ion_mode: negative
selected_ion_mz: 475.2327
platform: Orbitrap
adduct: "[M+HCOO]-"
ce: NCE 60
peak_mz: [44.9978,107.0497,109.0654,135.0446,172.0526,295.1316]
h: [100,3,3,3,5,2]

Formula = C25H34O6
Fragments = 172.0526 C11H8O2-; 107.0497 C7H7O-; 44.9978 CHO2-
Smiles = CCCC1OC2CC3C4CCC5=CC(=O)C=CC5(C)C4C(O)CC3(C)C2(C(=O)CO)O1
Name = budesonide
